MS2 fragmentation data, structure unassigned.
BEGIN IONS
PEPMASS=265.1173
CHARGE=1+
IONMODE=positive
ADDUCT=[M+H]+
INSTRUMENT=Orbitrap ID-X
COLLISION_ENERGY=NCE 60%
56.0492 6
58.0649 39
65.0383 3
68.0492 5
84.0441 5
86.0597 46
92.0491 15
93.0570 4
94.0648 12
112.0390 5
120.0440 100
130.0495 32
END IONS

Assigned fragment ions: 130.0495 C5H8NO3+, 120.0440 C7H6NO+, 94.0648 C6H8N+, 92.0491 C6H6N+, 86.0597 C4H8NO+, 84.0441 C4H6NO+, 58.0649 C3H8N+, 56.0492 C3H6N+. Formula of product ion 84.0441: C4H6NO+. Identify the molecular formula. C13H16N2O4. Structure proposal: C1CN(C(=O)Cc2ccncc2)C(CC(=O)O)CO1.
